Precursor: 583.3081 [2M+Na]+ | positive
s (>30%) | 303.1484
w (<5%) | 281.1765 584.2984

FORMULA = C15H21FN2O2
PRECURSOR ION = C30H42F2N4NaO4+
FRAGMENTS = 303.1484 C15H21FN2NaO2+
INSTRUMENT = Bruker timsTOF Pro 2
COLLISION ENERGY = 20/40/60 eV combined
CCS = 239.3
